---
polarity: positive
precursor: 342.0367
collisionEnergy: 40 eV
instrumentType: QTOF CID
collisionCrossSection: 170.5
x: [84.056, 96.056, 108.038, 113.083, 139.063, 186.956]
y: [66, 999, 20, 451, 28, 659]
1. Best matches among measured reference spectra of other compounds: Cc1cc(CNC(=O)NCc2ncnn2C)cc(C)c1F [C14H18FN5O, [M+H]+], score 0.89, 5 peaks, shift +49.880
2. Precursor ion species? [M+H]+
3. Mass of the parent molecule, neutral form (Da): 341.0288
4. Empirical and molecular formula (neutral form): C12H13BrFN5O
5. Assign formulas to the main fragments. 186.956 C7H5BrF+, 113.083 C4H9N4+, 96.056 C4H6N3+, 84.056 C3H6N3+
6. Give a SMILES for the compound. Cc1n[nH]c(CNC(=O)NCc2ccc(F)cc2Br)n1
